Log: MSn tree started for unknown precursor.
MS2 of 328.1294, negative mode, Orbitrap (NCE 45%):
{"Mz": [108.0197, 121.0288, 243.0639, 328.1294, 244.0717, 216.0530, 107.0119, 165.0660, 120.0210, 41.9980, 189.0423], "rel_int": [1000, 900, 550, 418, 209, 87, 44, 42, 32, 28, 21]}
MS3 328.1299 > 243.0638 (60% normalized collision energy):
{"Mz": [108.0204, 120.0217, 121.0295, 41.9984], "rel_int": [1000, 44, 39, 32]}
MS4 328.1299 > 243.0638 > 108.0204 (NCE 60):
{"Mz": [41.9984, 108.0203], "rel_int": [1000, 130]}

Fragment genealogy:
C17H18N3O4- -(C5H9O)-> C12H9N3O3- -(C8H7O2)-> C4H2N3O-
1. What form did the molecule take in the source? [M-H]-
2. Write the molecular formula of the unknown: C17H19N3O4
3. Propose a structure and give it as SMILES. c1cc(C(=O)Nc2cnn(C3CCOCC3)c2)ccc1C(=O)OC
